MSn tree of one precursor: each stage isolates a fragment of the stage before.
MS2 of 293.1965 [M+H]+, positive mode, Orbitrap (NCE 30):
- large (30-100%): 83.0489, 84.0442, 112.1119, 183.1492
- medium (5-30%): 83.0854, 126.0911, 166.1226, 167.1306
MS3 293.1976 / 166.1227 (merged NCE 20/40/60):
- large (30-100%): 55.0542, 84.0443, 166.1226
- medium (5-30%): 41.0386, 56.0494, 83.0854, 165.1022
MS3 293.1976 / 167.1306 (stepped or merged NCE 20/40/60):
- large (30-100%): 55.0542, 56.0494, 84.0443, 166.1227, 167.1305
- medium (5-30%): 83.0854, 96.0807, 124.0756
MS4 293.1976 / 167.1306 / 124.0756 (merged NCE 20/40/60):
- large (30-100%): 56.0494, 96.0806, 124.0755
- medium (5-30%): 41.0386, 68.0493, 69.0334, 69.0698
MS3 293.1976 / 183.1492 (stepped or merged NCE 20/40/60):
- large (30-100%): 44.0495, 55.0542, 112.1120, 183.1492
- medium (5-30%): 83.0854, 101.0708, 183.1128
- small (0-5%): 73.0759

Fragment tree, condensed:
C15H25N4O2+, minus C5H9N3O gives C10H16NO+
C15H25N4O2+, minus C5H8N3O gives C10H17NO+, minus C3H7 gives C7H10NO+
Q: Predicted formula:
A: C15H24N4O2
Q: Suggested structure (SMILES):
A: C1CCCCC1N1CCC(n2cc(CCCO)nn2)C1=O
